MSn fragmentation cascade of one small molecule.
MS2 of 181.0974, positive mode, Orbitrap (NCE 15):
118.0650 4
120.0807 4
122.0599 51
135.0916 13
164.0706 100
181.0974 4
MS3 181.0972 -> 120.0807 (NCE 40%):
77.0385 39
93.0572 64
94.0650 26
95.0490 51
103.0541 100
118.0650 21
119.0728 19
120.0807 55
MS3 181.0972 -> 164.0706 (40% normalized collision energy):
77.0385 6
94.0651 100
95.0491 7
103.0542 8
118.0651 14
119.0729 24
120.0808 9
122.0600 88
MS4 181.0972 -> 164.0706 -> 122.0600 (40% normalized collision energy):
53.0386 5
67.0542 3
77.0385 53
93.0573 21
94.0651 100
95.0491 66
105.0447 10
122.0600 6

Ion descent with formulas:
C9H13N2O2+ -(CH3NO2)-> C8H10N+
C9H13N2O2+ -(H3N)-> C9H10NO2+ -(C2H2O)-> C7H8NO+
{"adduct": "[M+H]+", "formula": "C9H12N2O2", "class": "Organic acids and derivatives > Carboxylic acids and derivatives > Amino acids, peptides, and analogues", "np_class": "Amino acids and Peptides; Small peptides", "smiles": "Nc1ccc(CC(N)C(=O)O)cc1", "name": "4-Amino-L-Phenylalanine"}
